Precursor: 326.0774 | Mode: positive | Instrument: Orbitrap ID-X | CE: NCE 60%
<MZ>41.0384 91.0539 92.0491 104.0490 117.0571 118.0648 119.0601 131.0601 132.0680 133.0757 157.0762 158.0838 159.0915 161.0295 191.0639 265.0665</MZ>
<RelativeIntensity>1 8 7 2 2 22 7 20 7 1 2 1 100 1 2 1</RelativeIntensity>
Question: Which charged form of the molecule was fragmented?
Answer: [M+H]+
Question: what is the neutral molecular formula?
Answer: C17H15N3S2
Question: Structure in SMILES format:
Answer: CCn1c(CSc2nc3ccccc3s2)nc2ccccc21
